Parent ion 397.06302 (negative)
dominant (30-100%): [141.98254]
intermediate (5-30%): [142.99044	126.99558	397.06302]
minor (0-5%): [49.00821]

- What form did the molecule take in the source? [M-H]-
- Neutral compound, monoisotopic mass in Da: 398.0703
- Anyone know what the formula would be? C17H19ClN2O5S
- Assign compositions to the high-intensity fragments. 126.99558 C6H4ClO-
- Please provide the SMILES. COCC(C)Oc1ccc(Cl)cc1S(=O)(=O)NC(=O)c1ccnc(C)c1
- Instrument: Orbitrap ID-X, MSn scans merged into one pseudo-MS2
- CE: NCE 20/40/45/60 merged
